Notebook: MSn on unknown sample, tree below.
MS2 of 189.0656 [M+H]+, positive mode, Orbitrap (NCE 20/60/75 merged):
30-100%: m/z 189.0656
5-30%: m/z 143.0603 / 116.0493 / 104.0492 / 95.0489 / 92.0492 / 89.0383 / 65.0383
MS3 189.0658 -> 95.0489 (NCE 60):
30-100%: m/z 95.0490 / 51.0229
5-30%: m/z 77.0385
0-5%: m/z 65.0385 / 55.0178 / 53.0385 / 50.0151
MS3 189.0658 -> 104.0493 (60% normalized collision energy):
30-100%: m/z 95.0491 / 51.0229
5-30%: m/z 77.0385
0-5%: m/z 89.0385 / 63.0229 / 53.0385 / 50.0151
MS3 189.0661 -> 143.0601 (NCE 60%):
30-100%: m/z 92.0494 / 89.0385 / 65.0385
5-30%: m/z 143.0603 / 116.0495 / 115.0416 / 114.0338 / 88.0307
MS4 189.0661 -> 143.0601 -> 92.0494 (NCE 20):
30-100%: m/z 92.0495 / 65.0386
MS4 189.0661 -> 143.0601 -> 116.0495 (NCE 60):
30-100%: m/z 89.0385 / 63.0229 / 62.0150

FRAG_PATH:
C10H9N2O2+ -(CH2O2)-> C9H7N2+ -(C3HN)-> C6H6N+
C10H9N2O2+ -(CH2O2)-> C9H7N2+ -(CHN)-> C8H6N+
Molecular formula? C10H8N2O2
Molecular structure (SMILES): O=C(O)c1cn(-c2ccccc2)cn1
